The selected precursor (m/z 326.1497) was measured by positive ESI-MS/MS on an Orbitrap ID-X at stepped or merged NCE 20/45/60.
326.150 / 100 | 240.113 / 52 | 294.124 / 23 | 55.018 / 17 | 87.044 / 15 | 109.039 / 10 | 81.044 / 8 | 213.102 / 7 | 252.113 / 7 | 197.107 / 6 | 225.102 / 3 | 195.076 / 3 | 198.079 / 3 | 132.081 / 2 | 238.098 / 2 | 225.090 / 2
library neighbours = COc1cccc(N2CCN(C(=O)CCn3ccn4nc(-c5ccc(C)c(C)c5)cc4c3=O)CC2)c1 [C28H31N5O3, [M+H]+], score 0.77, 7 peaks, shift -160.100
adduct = [M+H]+
neutral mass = 325.1426
candidate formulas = C18H19N3O3 (-0.7 ppm), C12H20N7O2P (+2.5 ppm), C11H19N9OS (-2.8 ppm), C11H25ClN5O2P (-3.1 ppm), C18H22ClF2N (+4.7 ppm); 19 CHNOPSFCl formulas within 5 ppm
formula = C18H19N3O3
fragments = 294.124 C17H16N3O2+, 240.113 C14H14N3O+, 55.018 C3H3O+
rdbe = 11
smiles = COC(=O)CCn1ccn2nc(-c3ccc(C)c(C)c3)cc2c1=O
